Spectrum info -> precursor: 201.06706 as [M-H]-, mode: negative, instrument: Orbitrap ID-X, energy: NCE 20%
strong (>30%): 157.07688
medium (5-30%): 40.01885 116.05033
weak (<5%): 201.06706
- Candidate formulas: C11H10N2O2 (+0.5 ppm), C8H14ClF3 (+3.6 ppm), C6H13F3N2S (-4.0 ppm), C6H11ClN6 (+4.8 ppm)
- Molecular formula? C11H10N2O2
- Annotated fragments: 157.07688 C10H9N2-
- Mass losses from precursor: CO2 (carbon dioxide) to 157.07688
- 2D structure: Cc1ccccc1-c1cc(C(=O)O)[nH]n1
